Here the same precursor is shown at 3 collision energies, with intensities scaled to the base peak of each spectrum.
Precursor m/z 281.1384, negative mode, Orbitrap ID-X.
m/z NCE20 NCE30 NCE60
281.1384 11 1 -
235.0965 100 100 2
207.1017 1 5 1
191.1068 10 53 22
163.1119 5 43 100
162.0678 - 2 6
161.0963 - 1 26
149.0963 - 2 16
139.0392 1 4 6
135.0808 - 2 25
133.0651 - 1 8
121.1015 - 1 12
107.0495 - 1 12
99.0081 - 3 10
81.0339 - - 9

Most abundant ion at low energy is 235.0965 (C13H15O4-); at high energy it is 163.1119 (C11H15O-).
{"adduct": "[M-H]-", "fragments": "235.0965 C13H15O4-, 191.1068 C12H15O2-, 163.1119 C11H15O-, 161.0963 C11H13O-, 149.0963 C10H13O-, 135.0808 C9H11O-, 121.1015 C9H13-, 107.0495 C7H7O-", "formula": "C15H22O5", "smiles": "CCOC(=O)C1C2CCC(=O)C2CC(CC)C1C(=O)O"}
